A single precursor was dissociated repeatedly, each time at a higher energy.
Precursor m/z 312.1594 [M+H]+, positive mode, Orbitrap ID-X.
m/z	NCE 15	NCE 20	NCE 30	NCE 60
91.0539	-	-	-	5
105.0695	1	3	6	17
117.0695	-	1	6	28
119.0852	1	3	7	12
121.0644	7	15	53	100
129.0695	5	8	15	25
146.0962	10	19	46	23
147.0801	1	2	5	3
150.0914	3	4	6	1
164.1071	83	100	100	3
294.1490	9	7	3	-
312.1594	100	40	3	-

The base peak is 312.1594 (C19H22NO3+) when the collision energy is low and 121.0644 (C8H9O+) when it is high.
{"fragments": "164.1071 C10H14NO+; 146.0962 C10H12N+; 129.0695 C10H9+; 121.0644 C8H9O+; 119.0852 C9H11+; 117.0695 C9H9+; 105.0695 C8H9+", "formula": "C19H21NO3", "smiles": "COc1ccc(CC(=O)NCC2Cc3ccccc3CO2)cc1"}
